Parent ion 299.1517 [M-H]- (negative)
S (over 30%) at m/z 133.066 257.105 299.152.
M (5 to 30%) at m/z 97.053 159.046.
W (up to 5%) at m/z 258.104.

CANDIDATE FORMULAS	C16H20N4O2 (+1.2 ppm), C11H23F3N4S (-1.9 ppm), C11H26FN2O4P (-8.1 ppm), C9H25N4O5P (+9.1 ppm); 25 CHNOPSFCl formulas within 10 ppm
FORMULA	C16H20N4O2
FRAGMENTS	257.105 C13H13N4O2-, 133.066 C9H9O-, 97.053 C3H5N4-
SMILES	CC(C)n1cnnc1CNC(=O)C1CCOc2ccccc21
INSTRUMENT	Bruker timsTOF Pro 2
COLLISION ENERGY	20 eV
CCS	169.9
